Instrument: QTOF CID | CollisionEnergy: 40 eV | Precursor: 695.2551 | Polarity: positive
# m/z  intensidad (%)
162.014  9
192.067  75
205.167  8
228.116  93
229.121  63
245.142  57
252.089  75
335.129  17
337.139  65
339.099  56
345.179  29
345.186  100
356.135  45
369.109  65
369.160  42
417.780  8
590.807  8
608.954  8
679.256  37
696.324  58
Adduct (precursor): [2M+Na]+. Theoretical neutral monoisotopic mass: 336.1319. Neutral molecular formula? C14H22F2N2O3S. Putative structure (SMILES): O=C(NC1CC1)C1CCCN1S(=O)(=O)CC1CCCC1(F)F.
